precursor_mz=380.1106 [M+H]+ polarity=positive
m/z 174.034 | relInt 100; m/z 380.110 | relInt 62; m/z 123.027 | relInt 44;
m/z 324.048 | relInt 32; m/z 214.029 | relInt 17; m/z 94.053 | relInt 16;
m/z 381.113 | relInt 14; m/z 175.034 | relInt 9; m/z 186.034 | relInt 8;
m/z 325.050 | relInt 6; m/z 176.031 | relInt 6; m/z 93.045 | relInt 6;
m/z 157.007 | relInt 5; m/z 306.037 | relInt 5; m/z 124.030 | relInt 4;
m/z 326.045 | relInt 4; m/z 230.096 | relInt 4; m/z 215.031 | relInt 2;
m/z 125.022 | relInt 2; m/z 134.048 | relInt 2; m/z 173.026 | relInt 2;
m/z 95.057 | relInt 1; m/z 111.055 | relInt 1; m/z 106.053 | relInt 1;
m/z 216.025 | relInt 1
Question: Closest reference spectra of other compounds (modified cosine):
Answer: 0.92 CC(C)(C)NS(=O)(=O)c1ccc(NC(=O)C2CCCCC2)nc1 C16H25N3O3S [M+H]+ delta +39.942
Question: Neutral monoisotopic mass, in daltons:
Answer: 379.1024
Question: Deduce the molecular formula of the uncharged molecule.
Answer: C17H21N3O3S2
Question: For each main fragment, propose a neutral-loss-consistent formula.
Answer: 324.048 C13H14N3O3S2+; 157.007 C5H5N2O2S+; 123.027 C7H7S+; 94.053 C5H6N2+; 93.045 C5H5N2+
Question: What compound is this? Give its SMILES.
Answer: CC(C)(C)NS(=O)(=O)c1ccc(NC(=O)CSc2ccccc2)nc1
Question: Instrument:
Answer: Bruker timsTOF Pro 2
Question: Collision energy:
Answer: 20/40/60 eV combined
Question: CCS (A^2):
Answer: 193.8
